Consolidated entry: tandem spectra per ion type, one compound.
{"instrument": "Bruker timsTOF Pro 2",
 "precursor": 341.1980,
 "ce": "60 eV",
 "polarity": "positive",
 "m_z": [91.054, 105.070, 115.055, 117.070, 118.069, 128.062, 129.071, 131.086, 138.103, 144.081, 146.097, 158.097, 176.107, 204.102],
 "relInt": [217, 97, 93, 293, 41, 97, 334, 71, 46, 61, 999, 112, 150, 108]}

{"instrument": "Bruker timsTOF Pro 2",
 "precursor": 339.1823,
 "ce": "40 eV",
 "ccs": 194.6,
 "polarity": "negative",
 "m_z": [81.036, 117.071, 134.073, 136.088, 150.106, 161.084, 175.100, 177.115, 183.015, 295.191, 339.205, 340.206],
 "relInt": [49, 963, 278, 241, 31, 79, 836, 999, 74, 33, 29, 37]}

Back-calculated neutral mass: 340.1907 from 341.1980 as [M+H]+, 340.1896 from 339.1823 as [M-H]-.
Neutral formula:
C19H24N4O2
Annotate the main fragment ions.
from the [M-H]- precursor, 177.115 C9H13N4-, 175.100 C9H11N4-, 136.088 C7H10N3-, 134.073 C7H8N3-, 117.071 C9H9-
SMILES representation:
O=C(O)C1(c2ccccc2)CCN(Cc2nnc3n2CCCCC3)C1
